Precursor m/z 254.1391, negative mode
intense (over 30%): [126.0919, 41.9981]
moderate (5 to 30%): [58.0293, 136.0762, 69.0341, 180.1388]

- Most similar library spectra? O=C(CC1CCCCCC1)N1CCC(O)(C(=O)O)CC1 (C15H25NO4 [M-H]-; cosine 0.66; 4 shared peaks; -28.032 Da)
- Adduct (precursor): [M-H]-
- Formula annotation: C13H21NO4
- What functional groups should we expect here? carboxylic acid, amide, alcohol
- Which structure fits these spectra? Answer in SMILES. C1(CO)(CNC(=O)C2CCCC(C(=O)O)C2)CC1
- Any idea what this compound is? 3-({[1-(hydroxymethyl)cyclopropyl]methyl}carbamoyl)cyclohexane-1-carboxylic acid
- Which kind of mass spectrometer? Orbitrap ID-X
- Energy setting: 60% (normalized)
